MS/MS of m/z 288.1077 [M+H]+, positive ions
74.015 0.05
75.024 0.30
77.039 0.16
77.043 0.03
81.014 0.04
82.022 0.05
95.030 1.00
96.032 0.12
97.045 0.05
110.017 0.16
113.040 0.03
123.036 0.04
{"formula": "C13H18FNO3S", "fragments": "95.030 C6H4F+; 77.039 C6H5+; 74.015 C6H2+", "groups": "methoxy, sulfonamide, benzene ring, aryl fluoride", "smiles": "COc1ccc(F)cc1S(=O)(=O)NC1CCCCC1", "instrument": "Bruker timsTOF Pro 2", "collision_energy": "60 eV", "ccs": "229.2"}
